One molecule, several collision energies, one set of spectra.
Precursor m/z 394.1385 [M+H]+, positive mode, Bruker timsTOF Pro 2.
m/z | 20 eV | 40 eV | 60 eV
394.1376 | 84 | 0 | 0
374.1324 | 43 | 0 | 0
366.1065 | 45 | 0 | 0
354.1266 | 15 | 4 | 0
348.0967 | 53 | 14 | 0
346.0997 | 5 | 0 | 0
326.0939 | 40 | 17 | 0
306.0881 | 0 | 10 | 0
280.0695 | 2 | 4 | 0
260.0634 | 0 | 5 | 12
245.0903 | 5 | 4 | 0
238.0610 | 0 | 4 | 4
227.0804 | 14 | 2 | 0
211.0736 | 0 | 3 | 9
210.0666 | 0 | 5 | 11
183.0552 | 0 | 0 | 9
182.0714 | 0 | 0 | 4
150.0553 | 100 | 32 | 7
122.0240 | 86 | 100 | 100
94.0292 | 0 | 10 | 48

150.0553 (C8H8NO2+) dominates at low energy and 122.0240 (C6H4NO2+) at high energy.
Q: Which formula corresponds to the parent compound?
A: C19H18F3N3O3
Q: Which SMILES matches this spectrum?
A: CCOc1ncccc1C(=O)Nc1ccc(NC(=O)C2CC2)cc1C(F)(F)F
